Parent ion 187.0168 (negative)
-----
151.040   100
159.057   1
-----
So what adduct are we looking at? [M+Cl]-
Exact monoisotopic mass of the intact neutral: 152.0473
Anyone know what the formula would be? C8H8O3
What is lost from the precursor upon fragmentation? ClH (hydrogen chloride) to 151.040
Which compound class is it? Organic oxygen compounds > Organooxygen compounds > Carbonyl compounds
Structural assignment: CC(=O)c1ccc(O)c(O)c1
State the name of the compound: 3',4'-Dihydroxyacetophenone
Which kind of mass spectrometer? Orbitrap ID-X
Collision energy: 20% (normalized)
